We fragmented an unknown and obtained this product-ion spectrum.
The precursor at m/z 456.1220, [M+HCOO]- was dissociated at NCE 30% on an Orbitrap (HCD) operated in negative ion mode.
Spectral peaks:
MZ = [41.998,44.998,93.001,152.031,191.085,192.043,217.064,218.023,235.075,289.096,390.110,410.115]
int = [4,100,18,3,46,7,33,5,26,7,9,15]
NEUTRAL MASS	411.1240
NEUTRAL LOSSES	CH2O2 (formic acid from the adduct) to 410.115
FORMULA	C16H21F4N3O3S
GROUPS	sulfonamide, urea, benzene ring, piperidine, trifluoromethyl, aryl fluoride
SMILES	c1cc(CNC(=O)NC2CCN(S(=O)(=O)CC)CC2)c(C(F)(F)F)cc1F
